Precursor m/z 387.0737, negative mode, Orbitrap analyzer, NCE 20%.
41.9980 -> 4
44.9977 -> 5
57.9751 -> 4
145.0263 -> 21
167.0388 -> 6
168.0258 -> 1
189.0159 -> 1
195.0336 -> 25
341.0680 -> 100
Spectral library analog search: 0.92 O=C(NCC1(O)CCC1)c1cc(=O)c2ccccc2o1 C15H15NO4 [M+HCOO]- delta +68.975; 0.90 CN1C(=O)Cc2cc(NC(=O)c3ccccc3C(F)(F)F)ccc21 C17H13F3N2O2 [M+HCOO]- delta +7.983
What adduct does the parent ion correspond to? [M+HCOO]-
Monoisotopic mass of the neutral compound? 342.0762
Neutral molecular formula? C14H13F3N4OS
Can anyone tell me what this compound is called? N-[1-(5-Methyl-1,3,4-thiadiazol-2-yl)azetidin-3-yl]-2-(trifluoromethyl)benzamide
Suggested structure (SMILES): Cc1nnc(N2CC(NC(=O)c3ccccc3C(F)(F)F)C2)s1
